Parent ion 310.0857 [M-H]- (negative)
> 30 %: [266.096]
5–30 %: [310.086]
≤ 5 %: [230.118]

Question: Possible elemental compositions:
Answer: C16H13F4NO (-1.1 ppm), C15H18ClNO4 (+1.7 ppm), C7H16F3N3O7 (-3.4 ppm), C13H14FN3O5 (+3.9 ppm), C8H12F3N7O3 (-7.7 ppm); 50 CHNOPSFCl formulas within 10 ppm
Question: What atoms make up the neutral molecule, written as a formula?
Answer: C15H18ClNO4
Question: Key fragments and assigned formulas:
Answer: 266.096 C14H17ClNO2-
Question: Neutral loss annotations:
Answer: CO2 (carbon dioxide) to 266.096
Question: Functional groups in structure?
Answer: carboxylic acid; amide; benzene ring; aryl chloride
Question: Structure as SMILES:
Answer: CC1CCC(CCC(=O)Nc2ccc(Cl)c(C(=O)O)c2)O1
Question: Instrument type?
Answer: Bruker timsTOF Pro 2
Question: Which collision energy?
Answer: 20 eV
Question: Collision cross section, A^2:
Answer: 173.3
